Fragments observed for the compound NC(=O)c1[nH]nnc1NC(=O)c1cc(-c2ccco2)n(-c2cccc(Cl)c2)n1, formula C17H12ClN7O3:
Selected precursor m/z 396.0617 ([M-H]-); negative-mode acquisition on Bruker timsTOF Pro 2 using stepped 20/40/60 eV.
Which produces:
396.062 : 100; 353.056 : 64; 243.032 : 20; 176.027 : 4; 109.017 : 3; 281.040 : 2
CCS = 198.7
